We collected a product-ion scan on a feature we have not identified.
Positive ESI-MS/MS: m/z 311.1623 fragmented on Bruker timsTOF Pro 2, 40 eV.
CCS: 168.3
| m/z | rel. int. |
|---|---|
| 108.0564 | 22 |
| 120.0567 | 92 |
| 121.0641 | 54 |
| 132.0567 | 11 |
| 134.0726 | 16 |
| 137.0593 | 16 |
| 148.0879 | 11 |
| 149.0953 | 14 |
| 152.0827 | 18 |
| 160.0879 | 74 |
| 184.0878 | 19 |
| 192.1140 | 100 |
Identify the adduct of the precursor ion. [M+H]+. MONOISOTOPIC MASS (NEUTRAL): 310.1542. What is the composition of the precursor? C16H19N6O+. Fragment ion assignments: 192.1140 C10H14N3O+; 184.0878 C11H10N3+; 160.0879 C9H10N3+; 152.0827 C7H10N3O+; 134.0726 C7H8N3+; 132.0567 C7H6N3+; 120.0567 C6H6N3+; 108.0564 C5H6N3+. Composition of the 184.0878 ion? C11H10N3+. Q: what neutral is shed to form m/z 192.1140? C6H5N3. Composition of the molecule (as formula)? C16H18N6O. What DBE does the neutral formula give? 11. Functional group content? methoxy, nitrile, pyridine, pyrrolidine, pyrimidine. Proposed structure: C1(OC)CC(CNc2ccc(C#N)nc2)N(c2ccncn2)C1.
